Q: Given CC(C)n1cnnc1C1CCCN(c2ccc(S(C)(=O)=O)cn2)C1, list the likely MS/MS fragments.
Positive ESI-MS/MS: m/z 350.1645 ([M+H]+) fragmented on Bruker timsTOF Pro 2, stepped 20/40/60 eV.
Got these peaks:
121.070:10 136.087:55 160.100:7 185.038:8 239.085:8 308.118:37 350.165:100
Ion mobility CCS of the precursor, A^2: 172.4
